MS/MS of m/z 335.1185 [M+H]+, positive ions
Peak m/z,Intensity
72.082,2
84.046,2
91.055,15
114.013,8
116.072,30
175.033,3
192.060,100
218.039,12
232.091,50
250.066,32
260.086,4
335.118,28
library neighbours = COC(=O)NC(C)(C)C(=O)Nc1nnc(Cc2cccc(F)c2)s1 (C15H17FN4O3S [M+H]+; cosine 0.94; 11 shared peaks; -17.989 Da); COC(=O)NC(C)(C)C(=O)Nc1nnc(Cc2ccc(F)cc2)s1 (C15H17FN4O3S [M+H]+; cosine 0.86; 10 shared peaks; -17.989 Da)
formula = C15H18N4O3S
precursor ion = C15H19N4O3S+
diagnostic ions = 91.055 = benzyl/tropylium
rdbe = 9
smiles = COC(=O)NC(C)(C)C(=O)Nc1nnc(Cc2ccccc2)s1
instrument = Bruker timsTOF Pro 2
collision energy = 20/40/60 eV combined
ccs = 180.2
